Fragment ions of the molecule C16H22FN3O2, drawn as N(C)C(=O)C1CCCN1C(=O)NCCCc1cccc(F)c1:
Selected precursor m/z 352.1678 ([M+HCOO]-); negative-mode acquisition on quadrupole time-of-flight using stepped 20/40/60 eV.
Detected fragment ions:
Mass: 127.088 306.163 99.055
Intensity: 100 33 3
label: [C6H11N2O-] [C16H21FN3O2-] [C4H7N2O-]
Collision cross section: 184.0
